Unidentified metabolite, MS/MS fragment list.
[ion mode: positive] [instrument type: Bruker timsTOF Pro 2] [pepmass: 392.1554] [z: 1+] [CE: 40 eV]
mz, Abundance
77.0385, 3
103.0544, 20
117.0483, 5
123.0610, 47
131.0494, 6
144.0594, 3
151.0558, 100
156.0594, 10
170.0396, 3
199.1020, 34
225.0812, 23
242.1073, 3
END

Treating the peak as [M+H]+ leaves a neutral of 392.1554 - 1.0073 = 391.1481 Da.
Tolerance 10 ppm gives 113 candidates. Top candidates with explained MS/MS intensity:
C11H22N9O5P -0.1 ppm, 99%
C18H22FN5O2S +0.8 ppm, 100%
C15H23F2N5O3S -2.2 ppm, 100%
C16H27FN3O3PS -3.5 ppm, 100%
Fragment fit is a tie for C18H22FN5O2S and C15H23F2N5O3S. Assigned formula C18H22FN5O2S (+0.8 ppm, RDBE 10).
Fragment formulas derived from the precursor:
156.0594 C6H10N3S+, loss of C12H13FN2O2
151.0558 C9H8FO+, loss of C9H15N5OS
144.0594 C5H10N3S+, loss of C13H13FN2O2
131.0494 C9H7O+, loss of C9H16FN5OS
123.0610 C8H8F+, loss of C10H15N5O2S
103.0544 C8H7+, loss of C10H16FN5O2S
Substructures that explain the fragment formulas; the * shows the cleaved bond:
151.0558 *C1CCOc2c(F)cccc21
131.0494 *c1cccc2c1OCCC2*
Answer: C18H22FN5O2S, O1CCC(NC(=O)N2CCN(c3nc(CC)ns3)CC2)c2cccc(F)c21
